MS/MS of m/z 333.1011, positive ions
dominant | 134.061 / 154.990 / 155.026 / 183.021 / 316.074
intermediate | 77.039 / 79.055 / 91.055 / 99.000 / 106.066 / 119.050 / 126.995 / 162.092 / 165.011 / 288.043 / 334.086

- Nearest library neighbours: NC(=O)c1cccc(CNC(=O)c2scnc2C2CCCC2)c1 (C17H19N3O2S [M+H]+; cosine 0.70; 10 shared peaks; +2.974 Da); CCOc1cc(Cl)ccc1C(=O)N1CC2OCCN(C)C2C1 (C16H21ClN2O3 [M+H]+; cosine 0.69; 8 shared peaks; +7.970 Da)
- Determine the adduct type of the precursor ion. [M+H]+
- Determine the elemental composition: C17H17ClN2O3
- Any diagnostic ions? 91.055 = benzyl/tropylium
- Annotation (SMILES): CCOc1cc(Cl)ccc1C(=O)NCc1cccc(C(N)=O)c1
- Instrument: Bruker timsTOF Pro 2
- Collision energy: 20/40/60 eV combined
- CCS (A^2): 181.2
